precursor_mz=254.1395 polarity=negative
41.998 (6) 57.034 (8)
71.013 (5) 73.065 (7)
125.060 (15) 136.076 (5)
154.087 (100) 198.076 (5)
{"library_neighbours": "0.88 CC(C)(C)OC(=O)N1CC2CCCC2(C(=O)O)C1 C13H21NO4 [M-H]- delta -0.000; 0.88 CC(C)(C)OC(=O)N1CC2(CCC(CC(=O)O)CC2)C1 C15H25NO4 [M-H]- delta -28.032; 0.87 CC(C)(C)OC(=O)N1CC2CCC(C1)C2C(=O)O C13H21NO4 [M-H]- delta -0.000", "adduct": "[M-H]-", "candidate_formulas": "C11H23F2NOS (-0.3 ppm), C13H21NO4 (-1.1 ppm), C8H22ClN5O2 (+2.2 ppm), C7H22N5O3P (+2.9 ppm); 5 CHNOPSFCl formulas within 5 ppm", "formula": "C13H21NO4", "fragments": "198.076 C9H12NO4-; 154.087 C8H12NO2-; 136.076 C8H10NO-; 125.060 C7H9O2-; 73.065 C4H9O-; 71.013 C3H3O2-; 57.034 C3H5O-; 41.998 CNO-", "neutral_losses": "C4H8 (butene) to 198.076, C5H8O2 (a Boc group, as isobutene + CO2) to 154.087", "groups": "carboxylic acid; carbamate", "smiles": "CC(C)(C)OC(=O)N1CC(C2CC(C(=O)O)C2)C1", "instrument": "Orbitrap ID-X", "collision_energy": "45% (normalized)"}
